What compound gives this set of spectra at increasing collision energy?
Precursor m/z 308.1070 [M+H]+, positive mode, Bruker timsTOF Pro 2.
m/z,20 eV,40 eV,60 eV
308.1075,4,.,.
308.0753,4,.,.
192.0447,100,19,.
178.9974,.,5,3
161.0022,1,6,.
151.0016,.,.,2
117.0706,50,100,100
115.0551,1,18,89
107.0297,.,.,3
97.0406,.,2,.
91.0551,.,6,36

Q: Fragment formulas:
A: 117.0706 C9H9+; 115.0551 C9H7+; 91.0551 C7H7+
Q: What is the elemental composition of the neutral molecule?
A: C14H17N3O3S
Q: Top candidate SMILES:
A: Cc1onc(N)c1S(=O)(=O)N(C)C1CCc2ccccc21
